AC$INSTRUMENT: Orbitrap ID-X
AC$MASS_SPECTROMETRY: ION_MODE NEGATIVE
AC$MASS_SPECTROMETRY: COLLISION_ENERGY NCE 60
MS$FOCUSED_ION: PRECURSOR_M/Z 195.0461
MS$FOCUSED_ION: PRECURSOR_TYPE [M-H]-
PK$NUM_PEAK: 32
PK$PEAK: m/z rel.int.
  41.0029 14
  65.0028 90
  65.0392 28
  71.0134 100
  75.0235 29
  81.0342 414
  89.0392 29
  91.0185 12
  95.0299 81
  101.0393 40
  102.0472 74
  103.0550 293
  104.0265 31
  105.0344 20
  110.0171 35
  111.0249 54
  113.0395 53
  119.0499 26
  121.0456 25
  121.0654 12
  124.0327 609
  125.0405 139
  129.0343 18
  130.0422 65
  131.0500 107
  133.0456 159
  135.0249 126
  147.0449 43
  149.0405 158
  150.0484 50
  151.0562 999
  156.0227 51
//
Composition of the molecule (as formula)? C10H9FO3
SMILES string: O=C(O)C1CCc2ccc(F)cc2O1
